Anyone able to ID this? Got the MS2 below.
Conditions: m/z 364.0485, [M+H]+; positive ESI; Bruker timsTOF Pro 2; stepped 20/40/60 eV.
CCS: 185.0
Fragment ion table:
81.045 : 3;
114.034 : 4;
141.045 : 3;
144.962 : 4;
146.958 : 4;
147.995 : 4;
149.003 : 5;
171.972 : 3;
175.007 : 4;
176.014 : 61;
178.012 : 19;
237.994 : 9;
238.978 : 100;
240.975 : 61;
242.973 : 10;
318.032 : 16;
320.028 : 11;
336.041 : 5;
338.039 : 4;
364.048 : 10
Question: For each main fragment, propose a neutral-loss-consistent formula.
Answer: 238.978 C10H5Cl2N2O+; 237.994 C10H6Cl2N3+; 175.007 C9H4ClN2+; 144.962 C6H3Cl2+; 141.045 C9H5N2+
Question: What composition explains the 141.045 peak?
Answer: C9H5N2+
Question: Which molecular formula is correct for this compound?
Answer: C14H11Cl2N7O
Question: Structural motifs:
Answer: amide; benzene ring; pyrazole; aryl chloride
Question: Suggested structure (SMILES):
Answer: O=C(NC1(c2nnn[nH]2)CC1)c1ccn(-c2ccc(Cl)cc2Cl)n1
